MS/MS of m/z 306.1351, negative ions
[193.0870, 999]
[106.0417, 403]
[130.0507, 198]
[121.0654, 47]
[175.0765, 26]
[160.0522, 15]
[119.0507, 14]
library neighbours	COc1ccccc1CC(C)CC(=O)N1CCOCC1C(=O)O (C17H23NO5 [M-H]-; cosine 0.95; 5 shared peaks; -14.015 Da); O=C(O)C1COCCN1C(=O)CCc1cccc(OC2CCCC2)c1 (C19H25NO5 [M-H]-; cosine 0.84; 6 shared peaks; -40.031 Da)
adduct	[M-H]-
formula	C16H21NO5
fragments	130.0507 C5H8NO3-; 121.0654 C8H9O-; 106.0417 C7H6O-
smiles	COc1ccc(CCCC(=O)N2CCOCC2C(=O)O)cc1
instrument	Bruker timsTOF Pro 2
collision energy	40 eV
ccs	173.7
